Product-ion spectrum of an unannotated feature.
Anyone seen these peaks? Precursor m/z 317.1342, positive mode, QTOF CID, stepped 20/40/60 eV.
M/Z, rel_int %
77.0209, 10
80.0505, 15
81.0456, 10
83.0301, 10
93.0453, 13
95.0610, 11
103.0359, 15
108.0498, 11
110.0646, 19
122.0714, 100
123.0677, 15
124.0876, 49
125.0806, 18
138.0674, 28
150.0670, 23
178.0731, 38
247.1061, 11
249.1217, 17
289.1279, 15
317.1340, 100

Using [M+H]+, the arithmetic 317.1342 - 1.0073 gives 316.1269 Da for M.
Within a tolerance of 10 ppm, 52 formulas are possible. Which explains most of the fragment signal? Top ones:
C14H19ClF2N4 +0.9 ppm, 81%
C9H17ClN10O -1.9 ppm, 78%
C12H15F3N6O +3.1 ppm, 93%
C14H16N6O3 -4.6 ppm, 81%
C15H14F2N6 +6.7 ppm, 69%
Looks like C12H15F3N6O is the answer: fragments fit, +3.1 ppm, RDBE 7.
Explaining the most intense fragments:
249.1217 C11H16F3N2O+, loss of CN4
247.1061 C11H14F3N2O+, loss of CH2N4
178.0731 C7H8N5O+, loss of C5H8F3N
77.0209 C3H3F2+, loss of C9H13FN6O
Final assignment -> N-(1-cyclopropyl-2,2,2-trifluoroethyl)-4,5-dimethyl-4H,7H-[1,2,3,4]tetrazolo[1,5-a]pyrimidine-6-carboxamide, C12H15F3N6O, CC1=C(C(=O)NC(C2CC2)C(F)(F)F)Cn2nnnc2N1C
